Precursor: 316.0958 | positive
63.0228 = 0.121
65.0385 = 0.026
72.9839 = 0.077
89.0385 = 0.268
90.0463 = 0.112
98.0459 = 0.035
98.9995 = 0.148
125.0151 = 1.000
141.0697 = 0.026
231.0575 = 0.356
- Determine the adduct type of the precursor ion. [M+H]+
- Formula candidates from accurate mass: C11H19ClFNO6 (+0.1 ppm), C15H14ClN5O (-0.5 ppm), C15H22ClNS2 (+1.0 ppm), C13H18NO6P (+4.3 ppm), C12H20ClF2NO2S (+4.4 ppm); 28 CHNOPSFCl formulas within 5 ppm
- Identify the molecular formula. C15H14ClN5O
- The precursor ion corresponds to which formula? C15H15ClN5O+
- IHD? 11
- SMILES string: Clc1ccc(COc2ccc(CNc3nn[nH]n3)cc2)cc1
- MS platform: Orbitrap ID-X, MSn scans merged into one pseudo-MS2
- Energy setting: stepped or merged NCE 15/20/40/60
